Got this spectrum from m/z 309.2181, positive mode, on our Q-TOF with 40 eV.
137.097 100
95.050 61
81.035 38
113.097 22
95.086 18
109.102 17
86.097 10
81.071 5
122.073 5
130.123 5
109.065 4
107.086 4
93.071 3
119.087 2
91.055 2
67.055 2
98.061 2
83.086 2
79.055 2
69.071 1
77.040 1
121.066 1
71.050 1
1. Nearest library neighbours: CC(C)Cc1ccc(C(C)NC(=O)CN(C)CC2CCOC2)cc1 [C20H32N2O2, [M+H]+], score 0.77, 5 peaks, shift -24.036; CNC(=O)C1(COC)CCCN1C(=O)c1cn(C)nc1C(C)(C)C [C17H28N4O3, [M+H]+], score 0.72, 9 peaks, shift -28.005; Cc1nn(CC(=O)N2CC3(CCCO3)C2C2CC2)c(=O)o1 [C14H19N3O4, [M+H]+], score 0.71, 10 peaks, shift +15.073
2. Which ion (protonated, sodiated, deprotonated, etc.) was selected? [M+H]+
3. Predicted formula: C17H28N2O3
4. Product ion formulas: 137.097 C9H13O+; 113.097 C7H13O+; 95.086 C7H11+; 95.050 C6H7O+; 81.035 C5H5O+
5. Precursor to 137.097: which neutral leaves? C8H16N2O2
6. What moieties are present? urea, furan
7. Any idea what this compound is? 3-[1-(furan-2-yl)-2,2-dimethylpropyl]-1-[1-(oxan-4-yl)ethyl]urea
8. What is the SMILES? C1COCCC1C(C)NC(=O)NC(c1ccco1)C(C)(C)C
